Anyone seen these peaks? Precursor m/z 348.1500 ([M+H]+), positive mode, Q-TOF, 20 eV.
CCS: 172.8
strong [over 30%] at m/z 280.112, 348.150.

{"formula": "C16H21N5O2S", "smiles": "O=C(NCCn1ccnc1)N1CCCN(C(=O)c2ccsc2)CC1"}
